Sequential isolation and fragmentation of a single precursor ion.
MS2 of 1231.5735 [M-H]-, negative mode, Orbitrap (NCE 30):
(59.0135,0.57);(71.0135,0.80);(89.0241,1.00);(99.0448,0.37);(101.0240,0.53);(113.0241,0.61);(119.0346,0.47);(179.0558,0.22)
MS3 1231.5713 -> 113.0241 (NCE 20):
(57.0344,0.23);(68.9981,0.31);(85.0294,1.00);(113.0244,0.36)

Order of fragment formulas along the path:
C59H91O27- -(C54H86O24)-> C5H5O3-
Predicted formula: C59H92O27. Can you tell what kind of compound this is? Lipids and lipid-like molecules > Prenol lipids > Terpene glycosides. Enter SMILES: CC=C(C)C(=O)OC1C(OC(C)=O)C2(CO)C(CC1(C)C)C1=CCC3C4(C)CCC(OC5OC(C(=O)O)C(O)C(OC6OCC(O)C(OC7OCC(O)C(O)C7O)C6O)C5OC5OC(CO)C(O)C(O)C5O)C(C)(C)C4CCC3(C)C1(C)C(O)C2O.
